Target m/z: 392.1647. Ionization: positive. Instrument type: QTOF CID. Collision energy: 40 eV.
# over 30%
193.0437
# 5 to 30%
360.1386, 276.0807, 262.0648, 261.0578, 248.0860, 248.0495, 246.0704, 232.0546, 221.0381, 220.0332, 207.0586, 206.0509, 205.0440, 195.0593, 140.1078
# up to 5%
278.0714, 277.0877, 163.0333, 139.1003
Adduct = [M+H]+
Precursor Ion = C19H26N3O4S+
Fragments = 360.1386 C18H22N3O3S+, 248.0860 C12H14N3OS+, 246.0704 C12H12N3OS+, 221.0381 C10H9N2O2S+, 193.0437 C9H9N2OS+
Formula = C19H25N3O4S
Groups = amide; methoxy; morpholine; thiophene; pyrimidine
Smiles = COCc1nc(OC)c2c(C)c(C(=O)N3CCOC4(CCCC4)C3)sc2n1
Name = 9-[4-methoxy-2-(methoxymethyl)-5-methylthieno[2,3-d]pyrimidine-6-carbonyl]-6-oxa-9-azaspiro[4.5]decane
